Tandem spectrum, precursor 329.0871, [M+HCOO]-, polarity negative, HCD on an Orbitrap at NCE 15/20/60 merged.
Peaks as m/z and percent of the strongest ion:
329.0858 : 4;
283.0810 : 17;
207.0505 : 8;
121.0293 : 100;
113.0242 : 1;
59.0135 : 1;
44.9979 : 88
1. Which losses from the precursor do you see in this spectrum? CH2O2 (formic acid from the adduct) to 283.0810
2. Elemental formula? C13H16O7
3. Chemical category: Organooxygen compounds / Carbohydrates and carbohydrate conjugates
4. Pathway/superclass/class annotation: Shikimates and Phenylpropanoids; Phenolic acids (C6-C1)
5. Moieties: ester, alcohol, glycoside, benzene ring
6. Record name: periplanetin
7. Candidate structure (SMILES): O=C(OC1OC(CO)C(O)C(O)C1O)c1ccccc1
